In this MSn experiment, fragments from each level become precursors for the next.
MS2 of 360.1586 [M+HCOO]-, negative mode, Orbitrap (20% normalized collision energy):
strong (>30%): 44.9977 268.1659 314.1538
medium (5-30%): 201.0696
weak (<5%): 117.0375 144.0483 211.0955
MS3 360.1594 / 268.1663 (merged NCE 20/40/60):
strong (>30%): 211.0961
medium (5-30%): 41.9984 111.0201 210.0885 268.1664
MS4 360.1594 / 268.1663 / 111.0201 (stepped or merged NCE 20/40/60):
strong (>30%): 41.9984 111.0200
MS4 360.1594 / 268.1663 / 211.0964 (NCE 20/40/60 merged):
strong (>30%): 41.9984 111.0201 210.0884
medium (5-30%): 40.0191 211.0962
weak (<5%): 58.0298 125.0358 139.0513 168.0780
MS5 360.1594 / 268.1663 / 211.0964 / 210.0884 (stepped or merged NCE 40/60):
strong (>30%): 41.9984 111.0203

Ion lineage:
C15H26N3O5S-, minus C2H4O2S gives C13H22N3O3-, minus C4H9 gives C9H13N3O3-, minus H gives C9H12N3O3-
FORMULA: C14H25N3O3S
SMILES: C1SCC(C(=O)NCCCNC(C)=O)N1C(=O)C(C)(C)C
